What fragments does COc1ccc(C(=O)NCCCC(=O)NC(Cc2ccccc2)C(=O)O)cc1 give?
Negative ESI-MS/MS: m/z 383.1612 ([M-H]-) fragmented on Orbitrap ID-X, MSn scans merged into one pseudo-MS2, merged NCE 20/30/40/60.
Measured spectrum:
mass_to_charge = [41.998,72.009,92.026,103.055,120.021,147.044,148.040,150.055,164.071,217.097,235.107,383.159];
I = [30,19,8,12,6,73,11,21,100,48,36,51];
ion = ["CNO-","C2H2NO2-","C6H4O-","C8H7-","C7H4O2-","C9H7O2-","C8H6NO2-","C8H8NO2-","C9H10NO2-","C12H13N2O2-","C12H15N2O3-","C21H23N2O5-"]
